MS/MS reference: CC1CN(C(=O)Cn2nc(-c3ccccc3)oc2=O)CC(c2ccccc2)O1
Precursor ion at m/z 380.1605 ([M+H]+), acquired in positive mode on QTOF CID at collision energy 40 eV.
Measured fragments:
# big peaks (>30%)
104.050 [C7H6N+], 131.061 [C8H7N2+], 160.113 [C11H14N+], 233.107
# mid-size peaks (5-30%)
91.055 [C7H7+], 105.070 [C8H9+], 118.065 [C8H8N+], 128.062 [C10H8+], 130.066 [C9H8N+], 143.086 [C11H11+], 158.097 [C11H12N+], 206.096
Collision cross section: 197.0
